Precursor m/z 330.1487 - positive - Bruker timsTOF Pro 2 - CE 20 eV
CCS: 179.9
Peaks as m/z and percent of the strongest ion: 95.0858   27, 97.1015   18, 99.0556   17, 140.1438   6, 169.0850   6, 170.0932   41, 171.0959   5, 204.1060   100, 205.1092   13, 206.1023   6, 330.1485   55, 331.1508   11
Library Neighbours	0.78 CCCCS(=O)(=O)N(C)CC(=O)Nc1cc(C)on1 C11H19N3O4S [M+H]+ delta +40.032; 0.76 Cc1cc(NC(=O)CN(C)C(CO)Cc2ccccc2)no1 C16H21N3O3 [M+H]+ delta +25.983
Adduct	[M+H]+
Candidate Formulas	C14H23N3O4S (+1.5 ppm), C11H21F2N3O6 (+4.8 ppm), C11H22ClF2N5O2 (-4.8 ppm), C20H18F3N (+7.0 ppm), C11H25Cl2N5O2 (+8.8 ppm); 47 CHNOPSFCl formulas within 10 ppm
Formula	C14H23N3O4S
Fragments	204.1060 C9H18NO2S+, 170.0932 C7H12N3O2+, 99.0556 C4H7N2O+, 97.1015 C7H13+, 95.0858 C7H11+
Groups	amide, sulfonamide
Smiles	Cc1cc(NC(=O)CN(C)S(=O)(=O)CC2CCCCC2)no1
Name	N-(5-methyl-1,2-oxazol-3-yl)-2-(N-methylcyclohexylmethanesulfonamido)acetamide
